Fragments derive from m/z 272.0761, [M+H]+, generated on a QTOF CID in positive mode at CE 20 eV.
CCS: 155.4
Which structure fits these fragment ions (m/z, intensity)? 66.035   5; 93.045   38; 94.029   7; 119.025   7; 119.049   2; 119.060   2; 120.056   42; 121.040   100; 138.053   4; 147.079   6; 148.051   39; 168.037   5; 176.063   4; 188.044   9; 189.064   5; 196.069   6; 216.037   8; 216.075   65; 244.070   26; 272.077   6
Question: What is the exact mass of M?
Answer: 271.0681
Question: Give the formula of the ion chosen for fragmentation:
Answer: C10H9F3N5O+
Question: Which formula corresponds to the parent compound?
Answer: C10H8F3N5O
Question: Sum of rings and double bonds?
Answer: 8
Question: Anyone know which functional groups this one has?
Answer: amide, pyridine, trifluoromethyl
Question: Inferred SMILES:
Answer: O=C(c1ccn2nnnc2c1)N1CCC1C(F)(F)F
